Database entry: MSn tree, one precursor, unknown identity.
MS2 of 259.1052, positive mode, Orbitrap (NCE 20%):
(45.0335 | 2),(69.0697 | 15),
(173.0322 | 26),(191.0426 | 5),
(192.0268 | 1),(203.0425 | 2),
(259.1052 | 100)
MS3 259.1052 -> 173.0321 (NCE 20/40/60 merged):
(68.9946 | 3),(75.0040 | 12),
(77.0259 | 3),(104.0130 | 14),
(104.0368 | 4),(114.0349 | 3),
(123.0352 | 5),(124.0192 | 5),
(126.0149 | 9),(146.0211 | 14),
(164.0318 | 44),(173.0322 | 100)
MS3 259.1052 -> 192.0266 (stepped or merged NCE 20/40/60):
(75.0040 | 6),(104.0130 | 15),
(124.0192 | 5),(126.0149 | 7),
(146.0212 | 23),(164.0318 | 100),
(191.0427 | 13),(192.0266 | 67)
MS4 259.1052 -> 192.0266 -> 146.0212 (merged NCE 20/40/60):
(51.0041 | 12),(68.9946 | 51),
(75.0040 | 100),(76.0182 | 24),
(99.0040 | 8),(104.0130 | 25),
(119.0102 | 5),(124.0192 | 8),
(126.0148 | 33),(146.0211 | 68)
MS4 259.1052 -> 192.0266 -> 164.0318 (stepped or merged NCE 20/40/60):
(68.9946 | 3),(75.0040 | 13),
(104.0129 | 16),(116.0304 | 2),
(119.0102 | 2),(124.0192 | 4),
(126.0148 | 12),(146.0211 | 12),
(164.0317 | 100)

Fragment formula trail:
C12H14F3N2O+ -(C5H10O)-> C7H4F3N2+
Note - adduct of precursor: [M+H]+
Which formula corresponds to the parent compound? C12H13F3N2O
Any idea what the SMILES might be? CC(C)C1COC(c2cc(C(F)(F)F)ccn2)=N1
